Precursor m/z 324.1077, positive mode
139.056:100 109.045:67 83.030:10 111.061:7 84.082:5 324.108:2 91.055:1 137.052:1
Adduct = [M+H-NH3]+
Candidate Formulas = C16H21FN2O3S (+3.8 ppm), C9H21F4N4O3P (-5.2 ppm), C14H29O3PS2 (-7.6 ppm); 68 CHNOPSFCl formulas within 10 ppm
Formula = C16H21FN2O3S
Fragments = 139.056 C8H8FO+, 109.045 C7H6F+, 83.030 C5H4F+
Smiles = COc1ccc(F)cc1CSCC(=O)N1CCCCC1C(N)=O
Instrument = Bruker timsTOF Pro 2
Collision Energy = 20/40/60 eV combined
